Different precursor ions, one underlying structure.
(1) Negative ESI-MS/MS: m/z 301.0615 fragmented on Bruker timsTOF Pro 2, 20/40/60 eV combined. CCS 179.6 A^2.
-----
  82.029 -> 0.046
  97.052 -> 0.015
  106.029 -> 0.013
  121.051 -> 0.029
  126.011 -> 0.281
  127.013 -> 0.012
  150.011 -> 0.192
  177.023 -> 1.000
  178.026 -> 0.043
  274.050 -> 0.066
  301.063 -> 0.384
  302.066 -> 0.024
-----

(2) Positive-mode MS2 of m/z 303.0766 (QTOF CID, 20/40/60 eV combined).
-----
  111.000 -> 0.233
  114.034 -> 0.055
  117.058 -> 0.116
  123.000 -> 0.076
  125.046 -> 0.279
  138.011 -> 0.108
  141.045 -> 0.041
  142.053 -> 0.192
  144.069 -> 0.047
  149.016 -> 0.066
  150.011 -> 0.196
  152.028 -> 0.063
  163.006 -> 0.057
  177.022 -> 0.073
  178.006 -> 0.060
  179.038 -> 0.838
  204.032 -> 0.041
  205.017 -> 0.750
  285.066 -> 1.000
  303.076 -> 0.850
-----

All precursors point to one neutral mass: 302.0688 from 301.0615 as [M-H]-, 302.0693 from 303.0766 as [M+H]+.
Q: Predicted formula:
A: C13H11ClN6O
Q: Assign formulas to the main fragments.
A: from the [M-H]- precursor, 177.023 C9H6ClN2-
Q: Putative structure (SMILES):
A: n1(C)cnc(NC(=O)c2cnn(-c3ccc(Cl)cc3)c2)n1
